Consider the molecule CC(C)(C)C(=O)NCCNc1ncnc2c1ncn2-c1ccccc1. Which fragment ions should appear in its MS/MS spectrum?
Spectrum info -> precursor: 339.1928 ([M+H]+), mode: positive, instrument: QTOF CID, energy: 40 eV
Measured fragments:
+++ (> 30 %) | 128.108 212.094 238.109
+ (≤ 5 %) | 72.046 113.084 195.067 211.099 228.125 255.137 321.183
CCS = 187.9
